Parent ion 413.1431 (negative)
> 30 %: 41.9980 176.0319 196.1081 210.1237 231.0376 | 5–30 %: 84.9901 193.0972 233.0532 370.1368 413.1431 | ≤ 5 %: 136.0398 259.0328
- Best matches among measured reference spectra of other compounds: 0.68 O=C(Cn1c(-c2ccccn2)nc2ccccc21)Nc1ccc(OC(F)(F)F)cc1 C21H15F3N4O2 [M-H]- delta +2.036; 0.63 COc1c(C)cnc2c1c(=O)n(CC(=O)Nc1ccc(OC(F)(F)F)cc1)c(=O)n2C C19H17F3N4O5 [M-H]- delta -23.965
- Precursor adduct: [M-H]-
- From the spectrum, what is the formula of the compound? C18H21F3N4O4
- Notes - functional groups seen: amide, imide, tertiary amine, urea, benzene ring, piperidine, trifluoromethyl
- In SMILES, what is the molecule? CCN1CCC2(CC1)NC(=O)N(CC(=O)Nc1ccc(OC(F)(F)F)cc1)C2=O
- Instrument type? Orbitrap ID-X
- Collision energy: NCE 45
